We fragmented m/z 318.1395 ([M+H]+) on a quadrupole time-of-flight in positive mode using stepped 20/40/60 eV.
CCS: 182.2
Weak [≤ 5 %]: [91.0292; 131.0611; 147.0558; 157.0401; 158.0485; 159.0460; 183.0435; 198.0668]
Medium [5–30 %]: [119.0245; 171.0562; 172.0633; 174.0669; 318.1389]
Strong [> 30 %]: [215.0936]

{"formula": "C15H19N5OS", "smiles": "O=C(Nc1ccc(-n2nc(C)cc2C)nc1)N1CCSCC1"}
